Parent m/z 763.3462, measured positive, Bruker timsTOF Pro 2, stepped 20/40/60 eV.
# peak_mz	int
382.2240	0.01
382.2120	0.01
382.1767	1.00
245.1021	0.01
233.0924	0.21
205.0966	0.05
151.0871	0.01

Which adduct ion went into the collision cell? [2M+H]+
From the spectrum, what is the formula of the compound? C21H23N3O4
Product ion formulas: 382.1767 C21H24N3O4+; 233.0924 C12H13N2O3+; 205.0966 C11H13N2O2+
How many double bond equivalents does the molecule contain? 12
Does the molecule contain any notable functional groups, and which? amide; lactam; benzene ring; pyridine
Inferred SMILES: CCOc1ccc(N2CC(C(=O)Nc3cnc4c(c3)COCC4)CC2=O)cc1
